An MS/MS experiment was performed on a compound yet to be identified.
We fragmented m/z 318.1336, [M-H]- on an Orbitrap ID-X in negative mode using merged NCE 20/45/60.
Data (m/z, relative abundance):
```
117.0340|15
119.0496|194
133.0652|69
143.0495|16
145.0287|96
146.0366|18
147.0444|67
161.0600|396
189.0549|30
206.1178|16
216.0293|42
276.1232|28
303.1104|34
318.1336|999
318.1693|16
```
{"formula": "C17H21NO5", "name": "4-acetyl-1-(3-ethoxypropyl)-3-hydroxy-5-(4-hydroxyphenyl)-1,5-dihydro-2H-pyrrol-2-one", "smiles": "CCOCCCN1C(=O)C(O)=C(C(C)=O)C1c1ccc(O)cc1"}
